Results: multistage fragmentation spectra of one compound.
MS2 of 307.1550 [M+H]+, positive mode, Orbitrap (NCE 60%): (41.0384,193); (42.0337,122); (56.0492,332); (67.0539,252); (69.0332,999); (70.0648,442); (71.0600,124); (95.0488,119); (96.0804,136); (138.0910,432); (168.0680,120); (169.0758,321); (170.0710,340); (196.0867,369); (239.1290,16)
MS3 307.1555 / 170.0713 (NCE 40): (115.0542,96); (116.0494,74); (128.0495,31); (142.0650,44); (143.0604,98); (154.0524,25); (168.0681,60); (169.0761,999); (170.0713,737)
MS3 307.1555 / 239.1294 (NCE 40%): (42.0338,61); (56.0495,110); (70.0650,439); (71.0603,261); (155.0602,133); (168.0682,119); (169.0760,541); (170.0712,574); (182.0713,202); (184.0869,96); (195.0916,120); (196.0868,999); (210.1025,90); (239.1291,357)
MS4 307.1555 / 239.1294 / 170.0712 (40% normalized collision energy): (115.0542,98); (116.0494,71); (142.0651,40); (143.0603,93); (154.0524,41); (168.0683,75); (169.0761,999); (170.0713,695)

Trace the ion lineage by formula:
C18H19N4O+, minus C8H11NO gives C10H8N3+
C18H19N4O+, minus C4H4O gives C14H15N4+, minus C4H7N gives C10H8N3+
Provide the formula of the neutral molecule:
C18H18N4O
Which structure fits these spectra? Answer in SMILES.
N#Cc1cnc2ccccc2c1N1CCN(C(=O)C2CC2)CC1
